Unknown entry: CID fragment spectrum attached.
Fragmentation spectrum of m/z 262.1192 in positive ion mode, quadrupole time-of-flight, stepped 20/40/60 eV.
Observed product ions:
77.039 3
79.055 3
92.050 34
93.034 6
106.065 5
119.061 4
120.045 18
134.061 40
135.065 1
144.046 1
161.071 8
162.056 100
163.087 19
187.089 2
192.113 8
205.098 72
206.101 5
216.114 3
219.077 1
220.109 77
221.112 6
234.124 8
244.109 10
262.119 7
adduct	[M+H]+
neutral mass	261.1113
precursor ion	C13H16N3O3+
fragments	220.109 C11H14N3O2+, 205.098 C11H13N2O2+, 162.056 C9H8NO2+, 134.061 C8H8NO+, 92.050 C6H6N+
neutral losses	C2H2O (ketene) to 220.109
formula	C13H15N3O3
rdbe	8
groups	amide, lactam, benzene ring, piperazine
smiles	CC(=O)Nc1cccc(C(=O)N2CCNC(=O)C2)c1
